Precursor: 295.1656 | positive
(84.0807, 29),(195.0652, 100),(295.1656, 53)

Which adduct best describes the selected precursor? [M+H]+
Monoisotopic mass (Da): 294.1580
Predicted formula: C15H22N2O4
Which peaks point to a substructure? 84.0807 = tetrahydropyridinium (piperidine type)
Class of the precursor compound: Benzenoids > Phenol ethers > Anisoles
Tentative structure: COc1cc(C(=O)NC2CCCNC2)cc(OC)c1OC
Structure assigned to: troxipide
Instrument: Orbitrap ID-X
Which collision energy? 20% (normalized)
